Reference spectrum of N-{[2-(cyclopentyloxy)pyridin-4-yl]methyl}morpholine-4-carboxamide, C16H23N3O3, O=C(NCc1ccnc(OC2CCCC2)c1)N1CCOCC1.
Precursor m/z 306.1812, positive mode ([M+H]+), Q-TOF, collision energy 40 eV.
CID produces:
SMALL | 70.065 [C4H8N+],80.049 [C5H6N+],108.045 [C6H6NO+],238.119 [C11H16N3O3+]
MEDIUM | 70.029 [C3H4NO+],114.055 [C5H8NO2+],133.040 [C7H5N2O+]
LARGE | 88.076 [C4H10NO+],151.051 [C7H7N2O2+]
CCS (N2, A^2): 177.8
